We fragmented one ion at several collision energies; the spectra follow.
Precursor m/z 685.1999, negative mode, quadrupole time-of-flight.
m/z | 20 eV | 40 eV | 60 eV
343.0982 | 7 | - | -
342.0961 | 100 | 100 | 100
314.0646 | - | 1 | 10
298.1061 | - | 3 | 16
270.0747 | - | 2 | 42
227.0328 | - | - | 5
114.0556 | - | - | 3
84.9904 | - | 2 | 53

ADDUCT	[2M-H]-
FRAGMENTS	342.0961 C16H15F3NO4-; 298.1061 C15H15F3NO2-; 270.0747 C13H11F3NO2-; 84.9904 CF3O-
FORMULA	C16H16F3NO4
SMILES	O=C(NC1(C(=O)O)CCC1)C1CC1c1ccccc1OC(F)(F)F
NAME	1-{2-[2-(trifluoromethoxy)phenyl]cyclopropaneamido}cyclobutane-1-carboxylic acid
